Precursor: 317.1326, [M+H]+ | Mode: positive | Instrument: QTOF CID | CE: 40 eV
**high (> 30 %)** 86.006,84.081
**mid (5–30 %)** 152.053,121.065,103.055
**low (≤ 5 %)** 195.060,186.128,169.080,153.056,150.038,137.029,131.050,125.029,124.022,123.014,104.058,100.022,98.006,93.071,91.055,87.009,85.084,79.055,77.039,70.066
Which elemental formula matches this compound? C17H20N2O2S. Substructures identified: amide, alcohol, benzene ring, piperidine, thiazole. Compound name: (2S)-2-hydroxy-3-phenyl-1-[2-(1,3-thiazol-2-yl)piperidin-1-yl]propan-1-one. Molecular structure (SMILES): O=C(C(O)Cc1ccccc1)N1CCCCC1c1nccs1.
